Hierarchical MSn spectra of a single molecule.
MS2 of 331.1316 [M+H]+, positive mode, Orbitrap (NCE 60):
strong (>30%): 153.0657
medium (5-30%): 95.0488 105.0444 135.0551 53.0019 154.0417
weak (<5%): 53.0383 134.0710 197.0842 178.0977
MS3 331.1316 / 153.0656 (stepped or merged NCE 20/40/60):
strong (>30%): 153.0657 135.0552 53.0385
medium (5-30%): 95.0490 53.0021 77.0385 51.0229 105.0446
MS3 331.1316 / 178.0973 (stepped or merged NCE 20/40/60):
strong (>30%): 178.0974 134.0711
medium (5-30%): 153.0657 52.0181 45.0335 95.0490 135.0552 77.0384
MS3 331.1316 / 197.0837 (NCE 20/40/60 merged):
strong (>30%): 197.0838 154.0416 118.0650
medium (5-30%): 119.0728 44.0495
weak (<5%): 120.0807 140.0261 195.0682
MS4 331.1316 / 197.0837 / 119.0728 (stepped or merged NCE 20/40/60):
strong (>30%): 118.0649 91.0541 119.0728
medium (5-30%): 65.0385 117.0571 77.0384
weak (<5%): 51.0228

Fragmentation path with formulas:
C17H20ClN4O+, minus C8H8ClN gives C9H12N3O+
C17H20ClN4O+, minus C7H6N2O gives C10H14ClN2+, minus C2H5ClN gives C8H9N+
{"formula": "C17H19ClN4O", "smiles": "c1(N2CCN(C(=O)c3cc(C4CC4)[nH]n3)CC2)ccc(Cl)cc1", "name": "1-(4-CHLOROPHENYL)-4-(3-CYCLOPROPYL-1H-PYRAZOLE-5-CARBONYL)PIPERAZINE"}
